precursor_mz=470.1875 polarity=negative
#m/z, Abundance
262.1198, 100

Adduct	[M-H]-
Candidate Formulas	C17H28F3N5O7 (+1.5 ppm), C23H29N5O4S (+1.6 ppm), C19H33F3N3O3PS (+3.3 ppm), C25H36Cl2FNS (+3.9 ppm); 106 CHNOPSFCl formulas within 5 ppm
Formula	C23H29N5O4S
Rdbe	12
Groups	methoxy; tertiary amine; urea; benzene ring; thiophene; pyrimidine
Smiles	CCN(Cc1nc2cc(OC)c(OC)cc2c(=O)[nH]1)C(=O)NCCN1CCc2sccc2C1
Instrument	Orbitrap ID-X
Collision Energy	NCE 20
